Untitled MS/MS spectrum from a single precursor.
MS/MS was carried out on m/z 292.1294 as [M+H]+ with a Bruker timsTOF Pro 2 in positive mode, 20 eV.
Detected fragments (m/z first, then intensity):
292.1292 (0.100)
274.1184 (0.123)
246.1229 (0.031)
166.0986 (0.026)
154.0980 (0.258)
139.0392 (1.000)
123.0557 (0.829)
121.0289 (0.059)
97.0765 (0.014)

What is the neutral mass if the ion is [M+H]+? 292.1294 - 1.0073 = 291.1221 Da.
Taking C14H17N3O4 from the 24 candidates at 10 ppm (+0.7 ppm error, RDBE 8).
Assigned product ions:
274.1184 C14H16N3O3+, loss of water (H2O)
246.1229 C13H16N3O2+, loss of formic acid (or H2O + CO) (CH2O2)
154.0980 C7H12N3O+, loss of C7H6O3
139.0392 C7H7O3+, loss of C7H11N3O
123.0557 C6H7N2O+, loss of C8H11NO3
121.0289 C7H5O2+, loss of C7H13N3O2
Fragments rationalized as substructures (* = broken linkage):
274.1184 *C(=O)c1cc(CN(C)C(=O)c2cn(C)nc2C)oc1C
246.1229 *c1cc(CN(C)C(=O)c2cn(C)nc2C)oc1C
154.0980 *N(C)C(=O)c1cn(C)nc1C
139.0392 *Cc1cc(C(=O)O)c(C)o1
Candidate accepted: Cc1nn(C)cc1C(=O)N(C)Cc1cc(C(=O)O)c(C)o1, C14H17N3O4.
